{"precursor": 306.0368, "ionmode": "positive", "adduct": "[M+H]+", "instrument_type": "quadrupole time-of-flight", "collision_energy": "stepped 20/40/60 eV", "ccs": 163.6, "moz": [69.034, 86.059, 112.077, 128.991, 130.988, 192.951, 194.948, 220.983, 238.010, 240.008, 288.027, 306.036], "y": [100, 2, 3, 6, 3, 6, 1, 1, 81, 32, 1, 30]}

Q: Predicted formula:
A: C12H13ClFNO3S
Q: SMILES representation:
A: O=C(NCCS(=O)(=O)c1ccc(Cl)c(F)c1)C1CC1
